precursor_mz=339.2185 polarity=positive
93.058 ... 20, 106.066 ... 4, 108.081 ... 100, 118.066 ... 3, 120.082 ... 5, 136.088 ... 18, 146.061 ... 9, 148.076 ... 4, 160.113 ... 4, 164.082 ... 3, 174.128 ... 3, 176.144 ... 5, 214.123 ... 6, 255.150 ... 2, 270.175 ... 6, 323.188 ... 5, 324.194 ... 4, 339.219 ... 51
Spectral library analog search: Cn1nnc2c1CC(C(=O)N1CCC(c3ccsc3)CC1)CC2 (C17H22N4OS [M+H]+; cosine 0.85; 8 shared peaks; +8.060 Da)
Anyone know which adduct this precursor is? [M+H]+
What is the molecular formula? C20H26N4O
Tentative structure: Cn1nnc2c1CC(C(=O)N1CCc3cc(C(C)(C)C)ccc31)CC2
Instrument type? Bruker timsTOF Pro 2
Energy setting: 40 eV
Collision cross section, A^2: 194.4
